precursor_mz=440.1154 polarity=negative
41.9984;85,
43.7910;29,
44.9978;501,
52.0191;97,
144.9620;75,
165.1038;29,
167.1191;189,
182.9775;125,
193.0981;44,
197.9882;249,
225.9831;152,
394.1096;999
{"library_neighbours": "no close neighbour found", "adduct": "[M+HCOO]-", "candidate_formulas": "C19H23Cl2N3O2 (+1.2 ppm), C23H14FN5O (-2.6 ppm), C20H23F2NOS2 (-4.3 ppm); 71 CHNOPSFCl formulas within 5 ppm", "formula": "C19H23Cl2N3O2", "groups": "lactam; urea; benzene ring; piperidine; aryl chloride", "smiles": "C1NC(=O)CC1C1CCCCN1C(=O)NC1CCc2c1ccc(Cl)c2Cl", "instrument": "Orbitrap ID-X, MSn scans merged into one pseudo-MS2", "collision_energy": "NCE 15/20/40/60 merged"}
